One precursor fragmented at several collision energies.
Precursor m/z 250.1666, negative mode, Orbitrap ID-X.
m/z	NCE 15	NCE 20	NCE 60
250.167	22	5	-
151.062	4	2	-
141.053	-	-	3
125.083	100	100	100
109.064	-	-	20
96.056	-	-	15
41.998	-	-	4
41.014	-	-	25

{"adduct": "[M-H]-", "fragments": "125.083 C5H9N4-, 41.014 CHN2-", "formula": "C12H21N5O", "smiles": "CCc1n[nH]c(CNC(=O)NC2(C)CCCC2)n1"}
